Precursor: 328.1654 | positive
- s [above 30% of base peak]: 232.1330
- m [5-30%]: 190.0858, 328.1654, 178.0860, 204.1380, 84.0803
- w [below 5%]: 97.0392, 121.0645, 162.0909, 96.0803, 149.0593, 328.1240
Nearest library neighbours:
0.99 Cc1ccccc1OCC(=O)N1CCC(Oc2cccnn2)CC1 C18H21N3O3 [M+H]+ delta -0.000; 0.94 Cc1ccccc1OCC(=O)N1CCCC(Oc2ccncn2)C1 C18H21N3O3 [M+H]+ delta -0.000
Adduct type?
[M+H]+
Exact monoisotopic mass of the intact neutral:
327.1583
Formulas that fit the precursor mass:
C18H21N3O3 (-0.5 ppm), C9H23FN7O3P (-0.9 ppm), C11H27ClN5O2P (-3.0 ppm), C18H24ClF2N (+4.9 ppm); 18 CHNOPSFCl formulas within 5 ppm
Give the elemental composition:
C18H21N3O3
Precursor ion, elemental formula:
C18H22N3O3+
Annotate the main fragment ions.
232.1330 C14H18NO2+, 204.1380 C13H18NO+, 190.0858 C11H12NO2+, 178.0860 C10H12NO2+, 84.0803 C5H10N+
Which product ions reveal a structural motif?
84.0803 = tetrahydropyridinium (piperidine type)
Top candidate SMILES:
Cc1cccc(OCC(=O)N2CCC(Oc3cnccn3)CC2)c1
Which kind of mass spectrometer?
Orbitrap ID-X
Energy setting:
NCE 15
